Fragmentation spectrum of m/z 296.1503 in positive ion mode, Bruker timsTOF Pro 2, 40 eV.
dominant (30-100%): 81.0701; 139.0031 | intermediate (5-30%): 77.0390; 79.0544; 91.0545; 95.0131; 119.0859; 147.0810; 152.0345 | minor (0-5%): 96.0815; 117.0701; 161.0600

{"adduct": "[M+H]+", "precursor_ion": "C15H22NO5+", "fragments": "152.0345 C7H6NO3+, 139.0031 C6H3O4+, 95.0131 C5H3O2+, 81.0701 C6H9+, 79.0544 C6H7+", "formula": "C15H21NO5", "rdbe": "6", "groups": "carboxylic acid; amide; furan", "smiles": "CCOC1CC(N(C)C(=O)c2ccc(C(=O)O)o2)C1(C)C"}
